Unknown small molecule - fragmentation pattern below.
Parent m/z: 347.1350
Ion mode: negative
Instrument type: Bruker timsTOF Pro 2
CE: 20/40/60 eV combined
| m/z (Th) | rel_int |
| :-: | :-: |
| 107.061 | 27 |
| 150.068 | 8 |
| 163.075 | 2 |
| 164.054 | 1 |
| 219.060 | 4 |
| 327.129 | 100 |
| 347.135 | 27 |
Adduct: [M-H]-
Formula: C17H21FN4OS
Smiles: Cc1ncc(C(=O)NCC2CC(F)CN2Cc2cccs2)c(C)n1
